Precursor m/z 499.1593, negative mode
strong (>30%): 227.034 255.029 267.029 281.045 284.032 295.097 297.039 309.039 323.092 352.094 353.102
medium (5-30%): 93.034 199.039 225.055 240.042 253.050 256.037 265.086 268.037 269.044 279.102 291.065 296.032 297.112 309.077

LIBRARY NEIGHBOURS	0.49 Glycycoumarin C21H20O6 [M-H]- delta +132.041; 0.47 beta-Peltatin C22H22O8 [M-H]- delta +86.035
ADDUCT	[M-H]-
FORMULA	C26H28O10
FRAGMENTS	352.094 C20H16O6-, 295.097 C18H15O4-, 281.045 C16H9O5-
CLASS	Flavonoids
NP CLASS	Shikimates and Phenylpropanoids; Flavonoids; Flavonols
GROUPS	phenol; alcohol; glycoside; benzene ring; prenyl
SMILES	CC(C)=CCc1c(O)cc(O)c2c(=O)c(OC3OC(C)C(O)C(O)C3O)c(-c3ccc(O)cc3)oc12
NAME	Baohuoside II
REPORTED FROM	Epimedium sagittatum, Epimedium wushanense, Epimedium pubescens, among others
INSTRUMENT	Orbitrap ID-X
COLLISION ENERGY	60% (normalized)
